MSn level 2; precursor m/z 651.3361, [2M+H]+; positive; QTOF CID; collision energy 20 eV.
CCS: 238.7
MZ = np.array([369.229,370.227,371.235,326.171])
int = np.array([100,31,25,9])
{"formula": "C16H19N7O"}
